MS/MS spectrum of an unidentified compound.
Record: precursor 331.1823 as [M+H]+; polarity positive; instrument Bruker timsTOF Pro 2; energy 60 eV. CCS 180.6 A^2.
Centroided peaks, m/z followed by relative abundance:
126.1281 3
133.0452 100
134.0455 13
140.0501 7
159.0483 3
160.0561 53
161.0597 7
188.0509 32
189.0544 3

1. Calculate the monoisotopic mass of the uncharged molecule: 330.1744
2. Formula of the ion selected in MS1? C19H24FN2O2+
3. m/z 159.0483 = C10H6FN+
4. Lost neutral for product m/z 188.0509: C8H17NO
5. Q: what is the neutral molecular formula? C19H23FN2O2
6. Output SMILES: CCCC1(CO)CCN(C(=O)c2c[nH]cc2-c2ccc(F)cc2)C1
